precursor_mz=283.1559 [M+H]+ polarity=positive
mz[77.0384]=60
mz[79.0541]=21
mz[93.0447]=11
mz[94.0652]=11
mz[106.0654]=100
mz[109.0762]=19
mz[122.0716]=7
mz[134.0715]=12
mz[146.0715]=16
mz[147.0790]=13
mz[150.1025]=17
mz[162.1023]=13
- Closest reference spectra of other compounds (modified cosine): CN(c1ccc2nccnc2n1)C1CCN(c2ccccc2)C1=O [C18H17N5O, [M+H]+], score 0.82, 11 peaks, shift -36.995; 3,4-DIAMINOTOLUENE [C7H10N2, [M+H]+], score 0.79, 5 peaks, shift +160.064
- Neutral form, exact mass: 282.1481
- Which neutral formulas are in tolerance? C13H27FOS2 (-0.4 ppm), C16H18N4O (+2.0 ppm), C11H24FN2O3P (-7.9 ppm), C13H22N4OS (-10.0 ppm); 19 CHNOPSFCl formulas within 10 ppm
- Elemental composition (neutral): C16H18N4O
- Tentative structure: Cc1ccnc(N(C)C2CCN(c3ccccc3)C2=O)n1
- MS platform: Bruker timsTOF Pro 2
- Collision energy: 60 eV
- CCS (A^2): 166.1
